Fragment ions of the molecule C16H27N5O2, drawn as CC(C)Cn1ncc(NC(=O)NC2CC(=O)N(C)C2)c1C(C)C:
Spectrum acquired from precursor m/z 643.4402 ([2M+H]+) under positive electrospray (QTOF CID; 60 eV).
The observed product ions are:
strong (>30%): 225.1717 [C11H21N4O+] 208.1448 [C11H18N3O+] 98.0608 [C5H8NO+]
medium (5-30%): 322.2243 [C16H28N5O2+] 183.1251 [C8H15N4O+] 182.1667 [C10H20N3+] 152.0831 [C7H10N3O+] 115.0868 [C5H11N2O+] 169.1108
weak (<5%): 127.0626 166.1001 110.0360 [C4H4N3O+] 165.1379 [C10H17N2+]
